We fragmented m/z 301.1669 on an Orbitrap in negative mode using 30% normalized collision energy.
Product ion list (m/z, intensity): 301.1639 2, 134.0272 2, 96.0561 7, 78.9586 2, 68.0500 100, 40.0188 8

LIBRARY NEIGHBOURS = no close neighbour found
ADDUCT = [M-H]-
FORMULA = C16H22N4O2
FRAGMENTS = 96.0561 C4H6N3-; 40.0188 C2H2N-
SMILES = CCn1nncc1C(=O)NC(C)c1ccc(OC(C)C)cc1
